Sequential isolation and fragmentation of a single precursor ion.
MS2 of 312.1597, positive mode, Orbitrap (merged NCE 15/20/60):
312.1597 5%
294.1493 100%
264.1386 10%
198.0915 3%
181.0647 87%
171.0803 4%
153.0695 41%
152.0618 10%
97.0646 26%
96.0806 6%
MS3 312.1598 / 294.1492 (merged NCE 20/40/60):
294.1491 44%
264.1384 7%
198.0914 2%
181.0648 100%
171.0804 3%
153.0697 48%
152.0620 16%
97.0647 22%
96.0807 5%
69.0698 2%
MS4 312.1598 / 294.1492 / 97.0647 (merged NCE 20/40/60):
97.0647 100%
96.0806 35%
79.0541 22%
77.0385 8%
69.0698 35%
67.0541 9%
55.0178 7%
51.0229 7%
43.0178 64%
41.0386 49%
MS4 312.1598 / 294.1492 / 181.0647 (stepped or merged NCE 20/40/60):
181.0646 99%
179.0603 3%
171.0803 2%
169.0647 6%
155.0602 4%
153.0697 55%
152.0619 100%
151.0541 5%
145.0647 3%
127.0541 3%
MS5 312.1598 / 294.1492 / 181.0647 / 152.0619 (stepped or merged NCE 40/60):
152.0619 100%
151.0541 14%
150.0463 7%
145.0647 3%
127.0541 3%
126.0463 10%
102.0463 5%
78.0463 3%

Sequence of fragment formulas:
C19H22NO3+, minus H2O gives C19H20NO2+, minus C13H11NO gives C6H9O+
C19H22NO3+, minus H2O gives C19H20NO2+, minus C6H11NO gives C13H9O+, minus CHO gives C12H8+
What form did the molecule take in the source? [M+H]+. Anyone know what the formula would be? C19H21NO3. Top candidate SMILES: c1(C(=O)NCC2(O)CCOCC2)ccc(-c2ccccc2)cc1.
